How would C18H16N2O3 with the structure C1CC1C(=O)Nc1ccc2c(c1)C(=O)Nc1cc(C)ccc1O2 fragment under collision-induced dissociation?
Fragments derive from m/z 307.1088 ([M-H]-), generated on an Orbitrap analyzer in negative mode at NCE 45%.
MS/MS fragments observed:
#M/Z,Relative [%]
148.0392,100
292.0829,19
194.0831,15
41.9979,15
238.0726,10
251.0446,10
239.0806,8
307.1071,6
195.0910,6
